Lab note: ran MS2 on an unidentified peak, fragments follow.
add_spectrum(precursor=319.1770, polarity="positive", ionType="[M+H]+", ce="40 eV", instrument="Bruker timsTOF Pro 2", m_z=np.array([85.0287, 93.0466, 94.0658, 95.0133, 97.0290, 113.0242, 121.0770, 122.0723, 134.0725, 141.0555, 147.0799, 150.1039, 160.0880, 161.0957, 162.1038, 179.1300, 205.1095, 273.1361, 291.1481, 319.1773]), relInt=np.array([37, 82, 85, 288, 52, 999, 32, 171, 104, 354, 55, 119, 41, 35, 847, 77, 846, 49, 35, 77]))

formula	C16H22N4O3
smiles	CCOC(=O)C1(C(=O)NCc2nnc(C3CC3)n2C2CC2)CC1
